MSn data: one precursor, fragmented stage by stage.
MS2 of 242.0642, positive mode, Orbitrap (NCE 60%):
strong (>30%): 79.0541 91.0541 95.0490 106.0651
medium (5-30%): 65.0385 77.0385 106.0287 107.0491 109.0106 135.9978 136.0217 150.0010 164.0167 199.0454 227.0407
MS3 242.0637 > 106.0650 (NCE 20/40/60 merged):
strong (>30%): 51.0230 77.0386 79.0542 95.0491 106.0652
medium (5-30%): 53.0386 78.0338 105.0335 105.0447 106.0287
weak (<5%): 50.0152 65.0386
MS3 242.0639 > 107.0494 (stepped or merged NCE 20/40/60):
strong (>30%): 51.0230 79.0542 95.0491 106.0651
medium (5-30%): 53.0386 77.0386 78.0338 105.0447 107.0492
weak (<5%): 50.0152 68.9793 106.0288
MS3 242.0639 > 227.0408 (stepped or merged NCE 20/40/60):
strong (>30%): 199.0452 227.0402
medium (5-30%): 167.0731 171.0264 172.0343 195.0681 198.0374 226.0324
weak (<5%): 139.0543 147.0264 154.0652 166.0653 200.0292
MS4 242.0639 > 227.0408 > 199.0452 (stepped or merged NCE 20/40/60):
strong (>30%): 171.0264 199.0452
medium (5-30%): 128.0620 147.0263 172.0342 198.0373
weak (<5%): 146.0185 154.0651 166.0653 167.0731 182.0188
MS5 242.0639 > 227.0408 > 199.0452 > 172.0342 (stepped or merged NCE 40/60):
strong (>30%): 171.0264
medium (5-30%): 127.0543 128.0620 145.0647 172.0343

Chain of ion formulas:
C14H12NOS+ -(CH3)-> C13H9NOS+ -(CO)-> C12H9NS+ -(CHN)-> C11H8S+
In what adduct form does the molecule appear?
[M+H]+
Best-fit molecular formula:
C14H11NOS
Superclass/class:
Benzothiazoles
Tentative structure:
Cc1ccc(-n2sc3ccccc3c2=O)cc1
Compound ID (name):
PBIT
